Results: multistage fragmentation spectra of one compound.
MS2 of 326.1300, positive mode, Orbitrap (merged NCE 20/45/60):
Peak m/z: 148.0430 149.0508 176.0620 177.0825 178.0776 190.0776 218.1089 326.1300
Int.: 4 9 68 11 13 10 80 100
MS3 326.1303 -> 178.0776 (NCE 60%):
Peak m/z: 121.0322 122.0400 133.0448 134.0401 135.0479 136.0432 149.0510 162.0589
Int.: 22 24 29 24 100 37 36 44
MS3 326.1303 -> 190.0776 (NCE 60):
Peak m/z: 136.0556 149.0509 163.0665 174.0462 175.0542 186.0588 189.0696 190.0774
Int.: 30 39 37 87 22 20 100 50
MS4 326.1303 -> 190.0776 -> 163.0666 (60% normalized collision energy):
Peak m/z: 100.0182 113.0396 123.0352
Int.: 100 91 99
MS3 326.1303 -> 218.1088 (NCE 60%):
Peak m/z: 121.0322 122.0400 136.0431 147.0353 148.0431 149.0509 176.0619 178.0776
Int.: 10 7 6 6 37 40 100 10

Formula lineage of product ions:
C18H17FN3O2+ -(C9H8O2)-> C9H9FN3+
C18H17FN3O2+ -(C8H8O2)-> C10H9FN3+ -(CHN)-> C9H8FN2+
C18H17FN3O2+ -(C6H4O2)-> C12H13FN3+
{"adduct": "[M+H]+", "formula": "C18H16FN3O2", "smiles": "CN(CC1COc2ccccc2O1)c1ncnc2ccc(F)cc12"}
